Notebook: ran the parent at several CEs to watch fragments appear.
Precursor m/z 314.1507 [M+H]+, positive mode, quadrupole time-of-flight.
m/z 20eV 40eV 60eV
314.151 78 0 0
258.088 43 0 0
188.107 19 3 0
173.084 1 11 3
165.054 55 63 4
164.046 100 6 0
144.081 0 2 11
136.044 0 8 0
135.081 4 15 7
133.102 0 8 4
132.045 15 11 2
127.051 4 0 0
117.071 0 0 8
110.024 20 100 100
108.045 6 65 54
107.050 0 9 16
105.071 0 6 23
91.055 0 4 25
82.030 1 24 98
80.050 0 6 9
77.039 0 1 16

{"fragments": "258.088 C13H12N3O3+, 164.046 C7H6N3O2+, 135.081 C9H11O+, 107.050 C7H7O+, 105.071 C8H9+, 91.055 C7H7+, 82.030 C4H4NO+, 77.039 C6H5+", "formula": "C17H19N3O3", "smiles": "Cc1ncoc1-c1nnc(COc2ccc(C(C)(C)C)cc2)o1", "name": "2-[(4-tert-butylphenoxy)methyl]-5-(4-methyl-1,3-oxazol-5-yl)-1,3,4-oxadiazole"}
